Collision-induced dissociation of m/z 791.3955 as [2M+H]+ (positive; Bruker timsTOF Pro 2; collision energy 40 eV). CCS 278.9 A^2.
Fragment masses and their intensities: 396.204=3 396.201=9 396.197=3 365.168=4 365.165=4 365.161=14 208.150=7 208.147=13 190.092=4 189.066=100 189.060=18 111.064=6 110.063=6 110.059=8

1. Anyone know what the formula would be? C19H24F3N5O
2. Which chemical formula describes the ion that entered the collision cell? C38H49F6N10O2+
3. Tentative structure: n1(C)nc(C)c(C2C(CNCc3ncccc3C(F)(F)F)CC(=O)N2C)c1C
